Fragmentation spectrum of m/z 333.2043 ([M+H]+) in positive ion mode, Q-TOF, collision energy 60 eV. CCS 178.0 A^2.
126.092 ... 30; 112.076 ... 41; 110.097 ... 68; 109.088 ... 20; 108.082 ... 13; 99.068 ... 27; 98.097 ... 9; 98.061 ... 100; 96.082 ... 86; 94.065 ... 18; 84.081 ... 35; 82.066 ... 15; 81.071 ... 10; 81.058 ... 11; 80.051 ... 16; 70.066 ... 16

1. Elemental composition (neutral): C16H24N6O2
2. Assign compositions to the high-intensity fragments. 126.092 C7H12NO+; 112.076 C6H10NO+; 110.097 C7H12N+; 109.088 C7H11N+; 98.061 C5H8NO+; 96.082 C6H10N+; 94.065 C6H8N+; 84.081 C5H10N+
3. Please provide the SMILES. OC1(Cn2ccnn2)CCCN(Cc2nc(C3CCCC3)no2)C1
